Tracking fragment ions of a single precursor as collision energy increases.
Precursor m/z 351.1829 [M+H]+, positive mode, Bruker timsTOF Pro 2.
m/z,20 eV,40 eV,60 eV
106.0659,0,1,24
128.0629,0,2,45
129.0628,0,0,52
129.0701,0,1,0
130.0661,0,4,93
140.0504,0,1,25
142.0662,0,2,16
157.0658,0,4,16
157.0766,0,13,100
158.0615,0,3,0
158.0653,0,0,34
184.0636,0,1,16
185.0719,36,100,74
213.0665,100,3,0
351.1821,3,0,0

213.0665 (C12H9N2O2+) is most intense at low collision energy but is overtaken by 157.0766 (C10H9N2+) at high collision energy.
Q: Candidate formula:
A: C20H22N4O2
Q: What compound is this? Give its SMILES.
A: N#CC1CCC(CNC(=O)Cn2nc(-c3ccccc3)ccc2=O)CC1
Q: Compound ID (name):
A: N-[(4-cyanocyclohexyl)methyl]-2-(6-oxo-3-phenyl-1,6-dihydropyridazin-1-yl)acetamide
